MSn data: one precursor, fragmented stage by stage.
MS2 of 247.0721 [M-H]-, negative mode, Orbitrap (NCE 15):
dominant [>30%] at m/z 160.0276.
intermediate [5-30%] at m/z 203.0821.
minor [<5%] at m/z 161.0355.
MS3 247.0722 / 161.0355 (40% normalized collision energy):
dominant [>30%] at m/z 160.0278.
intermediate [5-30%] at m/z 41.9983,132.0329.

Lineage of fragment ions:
C12H11N2O4-, minus C4H6O2 gives C8H5N2O2-
1. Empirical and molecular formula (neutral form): C12H12N2O4
2. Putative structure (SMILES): CC(C)C(C(=O)O)N1C(=O)c2ccncc2C1=O
